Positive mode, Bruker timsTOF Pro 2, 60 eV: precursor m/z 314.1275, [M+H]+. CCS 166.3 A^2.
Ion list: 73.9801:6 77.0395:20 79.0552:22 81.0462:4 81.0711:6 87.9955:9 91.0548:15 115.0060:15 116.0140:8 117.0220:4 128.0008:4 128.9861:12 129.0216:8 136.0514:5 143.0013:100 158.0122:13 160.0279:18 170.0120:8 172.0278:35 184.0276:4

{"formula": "C14H20ClN3O3", "smiles": "COc1ncc(Cl)c(N2CCCC2C2COCCC2O)n1", "name": "3-[1-(5-chloro-2-methoxypyrimidin-4-yl)pyrrolidin-2-yl]oxan-4-ol"}
